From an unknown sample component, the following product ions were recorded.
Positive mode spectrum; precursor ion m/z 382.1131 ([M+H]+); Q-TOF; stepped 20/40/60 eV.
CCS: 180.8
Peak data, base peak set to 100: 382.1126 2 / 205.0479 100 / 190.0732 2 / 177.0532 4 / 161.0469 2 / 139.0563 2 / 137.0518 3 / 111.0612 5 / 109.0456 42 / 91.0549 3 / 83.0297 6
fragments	205.0479 C9H8F3O2+; 177.0532 C8H8F3O+
formula	C16H14F3N5O3
groups	amide, methoxy, benzene ring, pyridine, trifluoromethyl
smiles	c1(C(=O)NCc2c(OC)cccc2OC(F)(F)F)ccnc2c1nnn2C
name	N-{[2-methoxy-6-(trifluoromethoxy)phenyl]methyl}-3-methyl-3H-[1,2,3]triazolo[4,5-b]pyridine-7-carboxamide
